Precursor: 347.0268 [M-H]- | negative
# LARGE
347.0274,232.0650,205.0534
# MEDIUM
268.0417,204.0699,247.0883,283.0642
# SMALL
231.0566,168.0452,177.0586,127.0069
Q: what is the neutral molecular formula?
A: C16H13ClN2O3S
Q: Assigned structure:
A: COc1ccc2cc(S(=O)(=O)Nc3ccc(Cl)cn3)ccc2c1
Q: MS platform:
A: Bruker timsTOF Pro 2
Q: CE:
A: stepped 20/40/60 eV
Q: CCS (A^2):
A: 181.9
